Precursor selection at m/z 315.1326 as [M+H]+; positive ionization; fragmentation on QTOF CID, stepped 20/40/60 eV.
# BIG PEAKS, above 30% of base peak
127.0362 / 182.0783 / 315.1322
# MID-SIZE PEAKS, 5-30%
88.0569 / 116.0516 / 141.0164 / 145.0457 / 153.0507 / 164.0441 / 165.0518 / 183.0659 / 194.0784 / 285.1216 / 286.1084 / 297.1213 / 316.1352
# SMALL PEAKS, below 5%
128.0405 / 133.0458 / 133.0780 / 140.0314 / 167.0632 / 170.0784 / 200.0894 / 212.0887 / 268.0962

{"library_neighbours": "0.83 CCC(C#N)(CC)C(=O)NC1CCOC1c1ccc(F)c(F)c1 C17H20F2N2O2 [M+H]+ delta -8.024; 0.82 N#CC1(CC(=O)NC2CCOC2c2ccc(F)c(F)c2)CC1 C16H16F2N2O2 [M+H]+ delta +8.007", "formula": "C15H17F3N2O2", "smiles": "c1(F)ccc(C2OCCC2NC(=O)C2(F)CCNC2)cc1F", "name": "rac-N-[(2R,3S)-2-(3,4-difluorophenyl)oxolan-3-yl]-3-fluoropyrrolidine-3-carboxamide"}
